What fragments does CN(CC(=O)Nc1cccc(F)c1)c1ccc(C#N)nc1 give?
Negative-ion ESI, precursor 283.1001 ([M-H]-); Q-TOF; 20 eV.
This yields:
>30% at m/z 157.028 [C8H3N3O-], 283.100 [C15H12FN4O-].
5-30% at m/z 103.029 [C6H3N2-], 110.040 [C6H5FN-], 131.049, 146.072 [C8H8N3-], 172.051 [C9H6N3O-], 268.077 [C14H9FN4O-].
